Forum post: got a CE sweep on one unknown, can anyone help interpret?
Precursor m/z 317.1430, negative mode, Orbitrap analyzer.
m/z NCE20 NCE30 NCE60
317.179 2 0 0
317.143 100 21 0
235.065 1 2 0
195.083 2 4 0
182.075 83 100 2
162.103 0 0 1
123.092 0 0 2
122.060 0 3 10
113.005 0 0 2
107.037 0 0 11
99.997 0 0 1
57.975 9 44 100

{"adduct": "[M-H]-", "fragments": "122.060 C7H8NO-", "formula": "C16H22N4OS", "smiles": "C1CCC(n2c(CNc3cccc(OC)c3)n[nH]c2=S)CC1"}
